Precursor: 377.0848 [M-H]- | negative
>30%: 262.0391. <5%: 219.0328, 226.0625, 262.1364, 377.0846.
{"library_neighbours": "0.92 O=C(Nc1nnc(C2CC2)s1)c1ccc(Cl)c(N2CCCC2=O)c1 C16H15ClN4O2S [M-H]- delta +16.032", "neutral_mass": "378.0917", "candidate_formulas": "C12H22ClF2N2O5P (-0.6 ppm), C17H19ClN4O2S (+0.9 ppm), C16H24Cl2N2O2S (-3.9 ppm), C11H19Cl2F3N6O (-7.6 ppm), C20H15ClN4O2 (+9.8 ppm); 159 CHNOPSFCl formulas within 10 ppm", "formula": "C17H19ClN4O2S", "rdbe": "10", "smiles": "c1(N2CCCC2=O)cc(C(=O)Nc2nnc(CCCC)s2)ccc1Cl", "instrument": "Bruker timsTOF Pro 2", "collision_energy": "40 eV", "ccs": "200.8"}
